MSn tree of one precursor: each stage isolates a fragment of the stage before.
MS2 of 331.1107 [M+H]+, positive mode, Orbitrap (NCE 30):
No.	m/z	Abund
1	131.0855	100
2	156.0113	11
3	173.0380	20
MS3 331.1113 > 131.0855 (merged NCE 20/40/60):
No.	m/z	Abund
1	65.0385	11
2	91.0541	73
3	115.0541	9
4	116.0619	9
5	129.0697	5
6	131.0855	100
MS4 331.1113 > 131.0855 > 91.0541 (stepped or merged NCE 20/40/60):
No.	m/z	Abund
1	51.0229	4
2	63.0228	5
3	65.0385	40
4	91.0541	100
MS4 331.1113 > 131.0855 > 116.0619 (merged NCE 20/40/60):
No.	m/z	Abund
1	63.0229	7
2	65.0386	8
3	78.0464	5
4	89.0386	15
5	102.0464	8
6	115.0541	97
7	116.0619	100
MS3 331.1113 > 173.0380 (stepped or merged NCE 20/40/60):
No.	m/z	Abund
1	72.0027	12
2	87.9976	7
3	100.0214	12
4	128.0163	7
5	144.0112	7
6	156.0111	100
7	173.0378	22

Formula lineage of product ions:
C17H19N2O3S+ -(C7H8N2O3S)-> C10H11+ -(C3H4)-> C7H7+
C17H19N2O3S+ -(C7H8N2O3S)-> C10H11+ -(CH3)-> C9H8+
C17H19N2O3S+ -(C11H10O)-> C6H9N2O2S+
Q: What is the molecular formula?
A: C17H18N2O3S
Q: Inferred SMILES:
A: Cc1nc(CNC(=O)C2CCCc3ccccc32)sc1C(=O)O
